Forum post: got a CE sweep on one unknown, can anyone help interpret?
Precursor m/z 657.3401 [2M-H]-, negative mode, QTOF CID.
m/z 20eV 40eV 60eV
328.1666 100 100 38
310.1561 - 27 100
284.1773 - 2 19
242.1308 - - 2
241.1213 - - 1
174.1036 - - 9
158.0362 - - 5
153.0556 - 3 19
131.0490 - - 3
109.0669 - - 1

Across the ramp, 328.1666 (C18H22N3O3-) is the base peak at the low end and 310.1561 (C18H20N3O2-) at the high end.
Formula: C18H23N3O3
Smiles: c1(NC(=O)C2CCC(C(=O)O)CC2)ccc2nn(C(C)C)cc2c1
